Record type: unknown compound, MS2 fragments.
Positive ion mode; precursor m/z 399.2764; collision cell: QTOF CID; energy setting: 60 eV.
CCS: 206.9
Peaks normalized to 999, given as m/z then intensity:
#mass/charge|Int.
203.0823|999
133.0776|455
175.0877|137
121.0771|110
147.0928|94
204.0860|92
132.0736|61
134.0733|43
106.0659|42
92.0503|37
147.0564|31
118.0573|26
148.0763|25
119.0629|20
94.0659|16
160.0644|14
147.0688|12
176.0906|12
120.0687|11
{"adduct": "[M+H]+", "neutral_mass": "398.2682", "precursor_ion": "C23H35N4O2+", "fragments": "203.0823 C11H11N2O2+; 175.0877 C10H11N2O+; 133.0776 C8H9N2+", "formula": "C23H34N4O2", "rdbe": "9", "groups": "amide, lactam, tertiary amine, aniline nitrogen, benzene ring", "smiles": "c1c(C(=O)N2CCCN(CC3CCCCC3)CC2)ccc2c1NC(=O)CCN2C"}
